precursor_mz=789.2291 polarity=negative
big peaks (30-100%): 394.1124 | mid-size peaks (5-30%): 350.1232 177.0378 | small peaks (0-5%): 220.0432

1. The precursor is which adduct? [2M-H]-
2. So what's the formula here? C22H21NO4S
3. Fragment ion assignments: 394.1124 C22H20NO4S-; 350.1232 C21H20NO2S-; 220.0432 C11H10NO2S-; 177.0378 C10H9OS-
4. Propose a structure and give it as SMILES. COc1ccc2sc(C(=O)N3CC(C(=O)O)C(c4ccccc4)C3)c(C)c2c1
5. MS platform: Bruker timsTOF Pro 2
6. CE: 40 eV
7. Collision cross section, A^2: 271.0
